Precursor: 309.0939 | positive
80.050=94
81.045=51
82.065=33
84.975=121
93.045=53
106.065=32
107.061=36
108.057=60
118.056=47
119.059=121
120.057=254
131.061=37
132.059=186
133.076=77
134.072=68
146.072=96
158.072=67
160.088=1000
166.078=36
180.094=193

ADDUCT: [M+H]+
NEUTRAL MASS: 308.0856
CANDIDATE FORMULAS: C11H18ClFN4OS (-2.5 ppm), C12H13FN6OS (+3.5 ppm), C7H13F5N6S (+7.7 ppm), C10H19ClF2O6 (+9.1 ppm); 62 CHNOPSFCl formulas within 10 ppm
FORMULA: C12H13FN6OS
FRAGMENTS: 180.094 C9H11FN3+; 119.059 C7H7N2+; 80.050 C5H6N+
SMILES: O=C(NCC1CC(F)CN1c1cccnn1)c1cnns1
INSTRUMENT: Bruker timsTOF Pro 2
COLLISION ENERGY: 60 eV
CCS: 168.8
